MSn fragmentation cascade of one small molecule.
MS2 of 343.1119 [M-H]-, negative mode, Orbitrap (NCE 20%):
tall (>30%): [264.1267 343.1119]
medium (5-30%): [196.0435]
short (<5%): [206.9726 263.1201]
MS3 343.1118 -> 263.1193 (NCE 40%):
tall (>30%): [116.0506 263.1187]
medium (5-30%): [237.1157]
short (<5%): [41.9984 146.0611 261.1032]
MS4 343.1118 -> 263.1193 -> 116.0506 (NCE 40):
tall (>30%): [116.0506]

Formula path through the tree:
C18H19N2O3S- -(CH4O2S)-> C17H15N2O- -(C9H9NO)-> C8H6N-
1. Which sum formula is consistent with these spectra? C18H20N2O3S
2. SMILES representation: CCc1ccc(NC(=O)c2ccc3c(c2)CCN3S(C)(=O)=O)cc1
